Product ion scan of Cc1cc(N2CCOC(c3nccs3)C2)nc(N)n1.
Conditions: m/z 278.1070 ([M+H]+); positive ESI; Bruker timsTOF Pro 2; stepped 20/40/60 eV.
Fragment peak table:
108.056;0.07 = C5H6N3+, 110.007;0.03 = C5H4NS+, 124.087;0.02 = C6H10N3+, 137.083;0.04 = C6H9N4+, 149.083;0.02 = C7H9N4+, 151.062;0.11 = C6H7N4O+, 151.099;0.21 = C7H11N4+, 179.093;0.10 = C8H11N4O+, 193.109;0.08 = C9H13N4O+, 207.071;0.02 = C9H11N4S+, 278.109;1.00 = C12H16N5OS+
